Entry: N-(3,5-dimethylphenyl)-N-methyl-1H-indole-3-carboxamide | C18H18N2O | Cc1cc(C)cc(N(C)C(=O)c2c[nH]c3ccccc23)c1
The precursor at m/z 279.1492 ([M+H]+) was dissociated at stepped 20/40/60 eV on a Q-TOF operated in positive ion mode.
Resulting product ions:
144.0449=100 (C9H6NO+)
136.1127=57 (C9H14N+)
162.0920=50 (C10H12NO+)
279.1500=49 (C18H19N2O+)
121.0889=45 (C8H11N+)
116.0500=36 (C8H6N+)
120.0812=20 (C8H10N+)
89.0390=14 (C7H5+)
134.0971=14 (C9H12N+)
105.0701=6 (C8H9+)
106.0654=4
77.0388=2 (C6H5+)
91.0545=2 (C7H7+)
